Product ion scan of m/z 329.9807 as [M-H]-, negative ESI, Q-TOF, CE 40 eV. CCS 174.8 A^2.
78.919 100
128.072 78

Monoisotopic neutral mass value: 330.9878
Formula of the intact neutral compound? C12H14BrNO3S
Give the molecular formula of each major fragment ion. 128.072 C6H10NO2-, 78.919 Br-
Is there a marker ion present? 78.919 = bromide
Which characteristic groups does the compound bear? carboxylic acid, amide, piperidine, thiophene, aryl bromide
Top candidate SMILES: O=C(O)C1CCN(C(=O)Cc2ccc(Br)s2)CC1
